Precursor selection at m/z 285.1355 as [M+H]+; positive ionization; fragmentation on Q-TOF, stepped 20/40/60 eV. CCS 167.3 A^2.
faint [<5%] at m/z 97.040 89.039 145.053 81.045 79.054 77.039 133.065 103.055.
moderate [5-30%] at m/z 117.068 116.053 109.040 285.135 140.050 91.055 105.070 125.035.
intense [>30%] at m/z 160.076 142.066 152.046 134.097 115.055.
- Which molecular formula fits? C15H16N4O2
- 2D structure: Cn1ccnc(NC(=O)N2CCc3ccccc3C2)c1=O
- Which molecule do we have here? N-(4-methyl-3-oxo-3,4-dihydropyrazin-2-yl)-1,2,3,4-tetrahydroisoquinoline-2-carboxamide
